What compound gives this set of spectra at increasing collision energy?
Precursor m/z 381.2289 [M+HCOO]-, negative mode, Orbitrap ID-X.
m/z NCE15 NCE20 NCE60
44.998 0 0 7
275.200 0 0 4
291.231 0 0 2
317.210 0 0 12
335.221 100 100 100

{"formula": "C20H32O4", "class": "Prenol lipids / Diterpenoids", "name": "Dihydroagathic acid", "smiles": "C=C1CCC2C(C)(C(=O)O)CCCC2(C)C1CCC(C)CC(=O)O", "reported_from": "Pinus sylvestris, Pinus merkusii, among others"}
